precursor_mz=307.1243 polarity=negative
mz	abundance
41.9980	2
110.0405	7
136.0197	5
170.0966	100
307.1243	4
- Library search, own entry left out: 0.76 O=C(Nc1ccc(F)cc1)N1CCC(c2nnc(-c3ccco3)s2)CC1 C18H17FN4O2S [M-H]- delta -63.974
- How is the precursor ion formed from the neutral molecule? [M-H]-
- Theoretical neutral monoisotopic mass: 308.1325
- Which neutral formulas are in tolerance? C15H26Cl2O2 (+1.9 ppm), C11H18F6N2O (-2.5 ppm), C19H17FN2O (-3.0 ppm), C13H25ClN2O2S (-3.1 ppm), C13H22ClFN2O3 (+4.1 ppm); 17 CHNOPSFCl formulas within 5 ppm
- From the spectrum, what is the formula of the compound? C19H17FN2O
- Anyone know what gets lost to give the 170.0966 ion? C7H4FNO
- Compound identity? 2-ethyl-N-(4-fluorophenyl)-3-methylquinoline-4-carboxamide
- Structure, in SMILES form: CCc1nc2ccccc2c(C(=O)Nc2ccc(F)cc2)c1C
- MS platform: Orbitrap ID-X
- CE: 45% (normalized)
